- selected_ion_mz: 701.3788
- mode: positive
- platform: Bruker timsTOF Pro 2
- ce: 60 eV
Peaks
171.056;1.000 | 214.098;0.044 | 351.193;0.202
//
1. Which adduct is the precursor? [2M+H]+
2. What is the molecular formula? C19H22N6O
3. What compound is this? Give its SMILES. CC(C)c1nnc2n1CCN(C(=O)c1ccccc1-n1cccn1)C2C
